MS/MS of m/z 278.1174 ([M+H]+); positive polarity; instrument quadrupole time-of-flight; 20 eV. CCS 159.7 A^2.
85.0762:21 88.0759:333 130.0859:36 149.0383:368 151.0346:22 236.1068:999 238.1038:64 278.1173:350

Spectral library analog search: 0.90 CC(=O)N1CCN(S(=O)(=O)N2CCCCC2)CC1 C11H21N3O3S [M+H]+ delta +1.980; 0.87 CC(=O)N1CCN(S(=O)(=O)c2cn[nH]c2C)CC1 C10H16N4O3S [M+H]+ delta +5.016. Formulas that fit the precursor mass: C10H19N3O4S (+1.8 ppm), C16H14F3N (+8.3 ppm), C10H16FN3O5 (+9.8 ppm); 26 CHNOPSFCl formulas within 10 ppm. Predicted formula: C10H19N3O4S. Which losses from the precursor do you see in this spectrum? C2H2O (ketene) to 236.1068. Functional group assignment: amide, sulfonamide, piperazine, morpholine. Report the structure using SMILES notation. O=C(C)N1CCN(S(=O)(=O)N2CCOCC2)CC1.
